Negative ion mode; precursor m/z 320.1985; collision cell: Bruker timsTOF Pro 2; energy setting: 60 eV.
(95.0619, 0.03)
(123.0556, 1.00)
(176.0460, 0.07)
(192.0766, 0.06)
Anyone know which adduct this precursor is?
[M-H]-
Which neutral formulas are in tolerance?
C17H27N3O3 (+1.7 ppm), C15H24FN7 (-6.1 ppm), C14H31N3O3S (-8.8 ppm); 15 CHNOPSFCl formulas within 10 ppm
Suggest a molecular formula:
C17H27N3O3
Peak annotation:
192.0766 C9H10N3O2-; 176.0460 C8H6N3O2-; 123.0556 C6H7N2O-; 95.0619 C5H7N2-
Propose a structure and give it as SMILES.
CCOC1CC(NC(=O)c2c(C)c(C)n[nH]c2=O)C1(CC)CC
